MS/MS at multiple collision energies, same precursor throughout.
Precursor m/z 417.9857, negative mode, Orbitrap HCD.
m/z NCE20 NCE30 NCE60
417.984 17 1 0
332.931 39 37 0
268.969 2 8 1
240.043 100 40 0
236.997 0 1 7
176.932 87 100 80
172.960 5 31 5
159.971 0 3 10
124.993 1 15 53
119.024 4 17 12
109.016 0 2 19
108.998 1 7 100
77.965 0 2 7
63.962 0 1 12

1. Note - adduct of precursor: [M-H]-
2. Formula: C15H15Cl2N3O3S2
3. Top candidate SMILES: CCCNC(=O)NS(=O)(=O)c1cnccc1Sc1ccc(Cl)c(Cl)c1
4. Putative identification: 1-[[4-[(3,4-dichlorophenyl)thio]-3-pyridinyl]sulfonyl]-3-propylurea
